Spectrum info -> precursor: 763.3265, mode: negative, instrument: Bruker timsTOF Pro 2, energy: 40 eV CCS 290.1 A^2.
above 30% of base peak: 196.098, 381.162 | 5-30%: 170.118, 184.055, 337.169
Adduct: [2M-H]-
Formula: C17H26N4O4S
Fragments: 196.098 C10H14NO3-, 184.055 C7H10N3OS-, 170.118 C9H16NO2-
Rdbe: 7
Smiles: CC(NC(=O)Nc1nnc(C2CCOCC2)s1)C1CC(C(=O)O)C1(C)C
